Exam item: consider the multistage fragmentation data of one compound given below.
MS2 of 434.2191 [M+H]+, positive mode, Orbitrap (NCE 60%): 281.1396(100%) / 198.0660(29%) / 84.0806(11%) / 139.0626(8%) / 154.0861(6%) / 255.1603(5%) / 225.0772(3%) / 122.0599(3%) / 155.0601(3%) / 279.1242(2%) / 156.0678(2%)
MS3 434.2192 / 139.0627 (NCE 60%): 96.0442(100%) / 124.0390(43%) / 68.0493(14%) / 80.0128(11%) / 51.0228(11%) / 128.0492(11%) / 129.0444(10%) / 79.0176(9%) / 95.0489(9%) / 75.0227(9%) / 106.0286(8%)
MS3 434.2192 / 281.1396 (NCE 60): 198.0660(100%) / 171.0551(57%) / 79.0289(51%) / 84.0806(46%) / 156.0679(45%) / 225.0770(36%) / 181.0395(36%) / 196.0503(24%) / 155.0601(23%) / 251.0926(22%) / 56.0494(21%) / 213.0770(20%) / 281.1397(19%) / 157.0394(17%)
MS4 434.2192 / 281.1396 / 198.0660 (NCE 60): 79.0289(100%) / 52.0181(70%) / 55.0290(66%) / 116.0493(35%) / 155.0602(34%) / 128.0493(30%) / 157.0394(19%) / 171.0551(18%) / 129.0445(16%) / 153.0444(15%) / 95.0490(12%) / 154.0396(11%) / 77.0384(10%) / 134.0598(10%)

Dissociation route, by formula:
C24H28N5O3+, minus C17H19N4O gives C7H9NO2+
C24H28N5O3+, minus C8H11NO2 gives C16H17N4O+, minus C5H9N gives C11H8N3O+
FORMULA	C24H27N5O3
SMILES	c1(-c2ccc(N3CCCCC3)nn2)cccc(NC(=O)Nc2ccc(OC)cc2OC)c1
NAME	3-(2,4-DIMETHOXYPHENYL)-1-{3-[6-(PIPERIDIN-1-YL)PYRIDAZIN-3-YL]PHENYL}UREA
